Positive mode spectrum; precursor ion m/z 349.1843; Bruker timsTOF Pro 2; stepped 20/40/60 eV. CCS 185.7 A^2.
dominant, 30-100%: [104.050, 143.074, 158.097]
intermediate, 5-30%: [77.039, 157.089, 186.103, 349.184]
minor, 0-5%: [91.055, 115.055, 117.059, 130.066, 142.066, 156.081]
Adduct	[M+H]+
Formula	C18H22F2N4O
Fragments	158.097 C8H13FNO+, 130.066 C6H9FNO+
Smiles	CC(C)(NC(=O)C1CCCC(F)(F)C1)c1cn(-c2ccccc2)nn1
